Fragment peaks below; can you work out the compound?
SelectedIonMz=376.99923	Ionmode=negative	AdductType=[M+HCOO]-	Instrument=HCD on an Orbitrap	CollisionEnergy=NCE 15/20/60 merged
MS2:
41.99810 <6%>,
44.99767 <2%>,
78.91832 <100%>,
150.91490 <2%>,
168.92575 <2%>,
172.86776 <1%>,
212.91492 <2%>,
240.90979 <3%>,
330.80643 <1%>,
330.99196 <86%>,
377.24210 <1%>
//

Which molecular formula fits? C11H13BrN2O5. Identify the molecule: Brivudine. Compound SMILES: O=c1[nH]c(=O)n(C2CC(O)C(CO)O2)cc1C=CBr.
